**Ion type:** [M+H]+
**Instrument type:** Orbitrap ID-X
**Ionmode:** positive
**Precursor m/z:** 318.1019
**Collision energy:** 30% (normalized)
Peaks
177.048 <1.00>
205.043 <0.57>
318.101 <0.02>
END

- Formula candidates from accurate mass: C14H15N5O2S (-0.1 ppm), C14H21ClNO3P (-0.4 ppm), C15H21Cl2NO2 (-1.0 ppm); 28 CHNOPSFCl formulas within 5 ppm
- Best-fit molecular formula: C14H15N5O2S
- Label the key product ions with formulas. 205.043 C10H9N2OS+; 177.048 C9H9N2S+
- Write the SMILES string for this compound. Cc1noc(CNC(=O)CN(C)c2nc3ccccc3s2)n1
